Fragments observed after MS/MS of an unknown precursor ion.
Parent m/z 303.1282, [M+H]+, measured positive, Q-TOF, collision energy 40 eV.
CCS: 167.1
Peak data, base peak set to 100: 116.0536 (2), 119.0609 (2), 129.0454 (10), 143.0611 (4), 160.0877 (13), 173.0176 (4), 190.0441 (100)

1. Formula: C15H18N4OS
2. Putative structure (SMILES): Nc1nc(CSC2CCCCNC2=O)nc2ccccc12
